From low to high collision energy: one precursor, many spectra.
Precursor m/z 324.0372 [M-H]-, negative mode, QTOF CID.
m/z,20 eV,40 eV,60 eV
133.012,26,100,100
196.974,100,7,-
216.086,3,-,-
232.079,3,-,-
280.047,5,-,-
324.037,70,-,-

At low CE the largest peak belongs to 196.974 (C8H5O2S2-); by high CE, 133.012 (C8H5S-) is largest.
Formula: C14H15NO4S2
Smiles: O=C(O)C1CCCCN1S(=O)(=O)c1csc2ccccc12
Name: 1-(1-benzothiophene-3-sulfonyl)piperidine-2-carboxylic acid
